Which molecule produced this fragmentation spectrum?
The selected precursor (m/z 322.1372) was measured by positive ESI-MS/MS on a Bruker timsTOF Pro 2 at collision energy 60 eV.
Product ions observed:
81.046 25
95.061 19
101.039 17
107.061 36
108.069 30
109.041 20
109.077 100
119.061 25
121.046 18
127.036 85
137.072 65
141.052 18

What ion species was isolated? [M+H]+. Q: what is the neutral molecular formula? C16H17F2N3O2. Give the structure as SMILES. O=C(CCc1ccc(F)cc1F)NC1(c2ncc[nH]2)CCOC1.
